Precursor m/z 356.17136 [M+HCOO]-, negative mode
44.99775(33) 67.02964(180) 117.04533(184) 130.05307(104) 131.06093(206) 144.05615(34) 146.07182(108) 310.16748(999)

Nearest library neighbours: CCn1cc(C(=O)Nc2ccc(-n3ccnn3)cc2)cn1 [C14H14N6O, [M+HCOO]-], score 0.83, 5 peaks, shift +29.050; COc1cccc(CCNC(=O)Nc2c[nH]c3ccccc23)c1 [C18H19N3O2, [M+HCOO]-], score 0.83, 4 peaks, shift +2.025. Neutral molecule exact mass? 311.1746. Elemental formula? C17H21N5O. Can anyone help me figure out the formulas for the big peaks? 310.16748 C17H20N5O-, 131.06093 C8H7N2-, 117.04533 C7H5N2-. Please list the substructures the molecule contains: alcohol; secondary amine; benzene ring; pyrazole. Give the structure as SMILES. OC1CC(Cn2cccn2)CC1NCc1cccc2cn[nH]c12. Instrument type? Orbitrap ID-X. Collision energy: NCE 15/20/60 merged.
